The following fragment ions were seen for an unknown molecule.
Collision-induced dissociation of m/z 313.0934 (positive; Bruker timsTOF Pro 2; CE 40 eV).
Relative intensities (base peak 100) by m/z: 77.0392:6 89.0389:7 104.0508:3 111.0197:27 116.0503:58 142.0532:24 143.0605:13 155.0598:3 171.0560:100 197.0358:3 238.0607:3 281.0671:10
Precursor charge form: [M+H]+
Composition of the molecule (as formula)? C15H12N4O4
What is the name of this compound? methyl 5-[(1,2-oxazol-3-yl)carbamoyl]-1-phenyl-1H-pyrazole-3-carboxylate
Best-matching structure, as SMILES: COC(=O)c1cc(C(=O)Nc2ccon2)n(-c2ccccc2)n1
